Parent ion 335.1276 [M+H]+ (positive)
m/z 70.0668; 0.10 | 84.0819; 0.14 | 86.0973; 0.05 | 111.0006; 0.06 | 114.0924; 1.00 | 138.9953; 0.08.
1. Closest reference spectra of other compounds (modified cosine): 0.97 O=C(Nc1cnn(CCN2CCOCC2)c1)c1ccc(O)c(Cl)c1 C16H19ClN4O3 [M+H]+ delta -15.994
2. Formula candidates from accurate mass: C16H19ClN4O2 (+2.0 ppm), C14H20F6S (+4.0 ppm), C19H23FS2 (-6.6 ppm), C12H25F2O4PS (+7.2 ppm), C10H24Cl2N4O4 (+8.6 ppm); 74 CHNOPSFCl formulas within 10 ppm
3. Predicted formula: C16H19ClN4O2
4. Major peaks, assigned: 138.9953 C7H4ClO+, 114.0924 C6H12NO+, 111.0006 C6H4Cl+, 86.0973 C5H12N+, 84.0819 C5H10N+, 70.0668 C4H8N+
5. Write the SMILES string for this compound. c1cccc(Cl)c1C(=O)Nc1cnn(CCN2CCOCC2)c1
6. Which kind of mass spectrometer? Bruker timsTOF Pro 2
7. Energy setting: 60 eV
8. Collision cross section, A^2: 184.1
